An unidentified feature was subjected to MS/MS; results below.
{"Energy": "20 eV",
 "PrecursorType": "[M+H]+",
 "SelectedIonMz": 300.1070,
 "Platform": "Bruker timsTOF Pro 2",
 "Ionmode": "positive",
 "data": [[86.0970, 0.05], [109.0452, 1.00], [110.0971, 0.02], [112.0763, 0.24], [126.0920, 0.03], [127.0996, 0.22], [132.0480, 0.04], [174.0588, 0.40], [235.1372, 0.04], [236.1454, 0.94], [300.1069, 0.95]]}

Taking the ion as [M+H]+, the neutral mass is 300.1070 - 1.0073 = 299.0997 Da.
33 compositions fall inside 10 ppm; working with C14H18FNO3S (+1.9 ppm; RDBE 6).
My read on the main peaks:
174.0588 C7H12NO2S+, loss of C7H7FO
132.0480 C5H10NOS+, loss of C9H9FO2
127.0996 C7H13NO+, loss of C7H6FO2S
126.0920 C7H12NO+, loss of C7H7FO2S
112.0763 C6H10NO+, loss of C8H9FO2S
109.0452 C7H6F+, loss of C7H13NO3S; fluorobenzyl
86.0970 C5H12N+, loss of C9H7FO3S
Proposed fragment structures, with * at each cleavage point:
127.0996 *CC(=O)N1CCCCC1
126.0920 *CC(=O)N1CCCCC1
112.0763 *C(=O)N1CCCCC1
109.0452 *Cc1cccc(F)c1
Name: 2-[(3-fluorophenyl)methanesulfonyl]-1-(piperidin-1-yl)ethan-1-one; Formula: C14H18FNO3S; SMILES: O=C(CS(=O)(=O)Cc1cccc(F)c1)N1CCCCC1
